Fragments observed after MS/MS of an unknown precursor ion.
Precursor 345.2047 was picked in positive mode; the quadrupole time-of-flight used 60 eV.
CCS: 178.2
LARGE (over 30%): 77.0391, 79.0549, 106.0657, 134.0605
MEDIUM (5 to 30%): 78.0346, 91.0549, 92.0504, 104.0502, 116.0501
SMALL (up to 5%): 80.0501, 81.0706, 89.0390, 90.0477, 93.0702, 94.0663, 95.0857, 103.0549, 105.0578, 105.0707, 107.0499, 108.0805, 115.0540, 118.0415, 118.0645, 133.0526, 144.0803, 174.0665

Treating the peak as [M+H]+ leaves a neutral of 345.2047 - 1.0073 = 344.1974 Da.
Candidates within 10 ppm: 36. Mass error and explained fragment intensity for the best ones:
C14H25FN6O3 +0.6 ppm, 92%
C15H29N4O3P -0.9 ppm, 93%
C17H24N6O2 +3.9 ppm, 95%
C14H28N6O2S -5.9 ppm, 91%
C22H24N4 -7.8 ppm, 60%
The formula C17H24N6O2 best accounts for the observed fragments, at +3.9 ppm and RDBE 9.
Peak-by-peak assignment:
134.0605 C8H8NO+, loss of C9H17N5O
116.0501 C8H6N+, loss of C9H19N5O2
106.0657 C7H8N+, loss of C10H17N5O2
92.0504 C6H6N+, loss of C11H19N5O2
91.0549 C7H7+, loss of C10H18N6O2; benzyl/tropylium
79.0549 C6H7+, loss of C11H18N6O2
77.0391 C6H5+, loss of C11H20N6O2; phenyl
In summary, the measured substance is CC1(OC)CCCN(c2nnnn2Cc2cccc(C(N)=O)c2)CC1, of composition C17H24N6O2.
Because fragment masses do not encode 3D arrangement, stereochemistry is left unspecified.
